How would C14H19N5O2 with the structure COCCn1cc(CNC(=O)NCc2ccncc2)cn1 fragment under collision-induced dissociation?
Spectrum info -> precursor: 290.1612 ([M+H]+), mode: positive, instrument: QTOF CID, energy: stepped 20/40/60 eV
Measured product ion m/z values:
81.045/27 C4H5N2+
93.058/17 C6H7N+
107.061/21 C6H7N2+
127.087/61 C6H11N2O+
135.056/43 C7H7N2O+
139.087/100 C7H11N2O+
164.082/37 C8H10N3O+
290.162/39 C14H20N5O2+
Ion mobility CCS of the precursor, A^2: 158.4
